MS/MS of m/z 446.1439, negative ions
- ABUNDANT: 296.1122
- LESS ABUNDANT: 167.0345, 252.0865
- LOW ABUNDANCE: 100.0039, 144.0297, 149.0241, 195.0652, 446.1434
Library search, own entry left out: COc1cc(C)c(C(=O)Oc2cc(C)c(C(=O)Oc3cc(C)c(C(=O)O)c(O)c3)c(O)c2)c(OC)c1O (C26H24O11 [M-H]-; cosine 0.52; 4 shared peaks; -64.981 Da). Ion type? [M-H]-. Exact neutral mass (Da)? 447.1529. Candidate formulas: C11H26F5N7O2S2 (+0.5 ppm), C17H25F4NO8 (-1.0 ppm), C24H22FN5OS (-3.9 ppm), C22H25NO9 (-3.9 ppm); 107 CHNOPSFCl formulas within 5 ppm. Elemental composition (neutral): C22H25NO9. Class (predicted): Depsides and depsidones. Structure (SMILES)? Cc1cc(OC(=O)c2c(C)c(C)c(O)c(C)c2O)cc(O)c1C(=O)NC(C(=O)O)C(C)O. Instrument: Orbitrap ID-X. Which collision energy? 20% (normalized).
